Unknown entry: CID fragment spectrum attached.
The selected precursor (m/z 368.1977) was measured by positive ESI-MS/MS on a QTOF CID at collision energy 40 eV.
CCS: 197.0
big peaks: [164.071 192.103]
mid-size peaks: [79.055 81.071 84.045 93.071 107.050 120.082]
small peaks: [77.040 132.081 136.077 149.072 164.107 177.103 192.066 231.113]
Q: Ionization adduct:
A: [M+H]+
Q: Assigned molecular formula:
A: C21H25N3O3
Q: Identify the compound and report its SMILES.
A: C1Cc2ccccc2N1C(=O)CNC(=O)C1CC=CCC1C(=O)NC1CC1
